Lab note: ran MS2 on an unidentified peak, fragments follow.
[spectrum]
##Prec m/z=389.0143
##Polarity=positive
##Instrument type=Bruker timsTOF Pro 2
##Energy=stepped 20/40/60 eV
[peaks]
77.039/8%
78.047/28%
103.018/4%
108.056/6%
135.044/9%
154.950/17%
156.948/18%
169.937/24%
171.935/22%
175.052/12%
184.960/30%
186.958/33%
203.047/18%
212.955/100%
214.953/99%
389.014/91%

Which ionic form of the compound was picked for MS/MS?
[M+H]+
Deduce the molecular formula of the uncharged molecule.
C17H13BrN2O4
Connectivity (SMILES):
COc1ccc(Br)c(C(=O)Nc2ccc3c(c2)C(=O)N(C)C3=O)c1
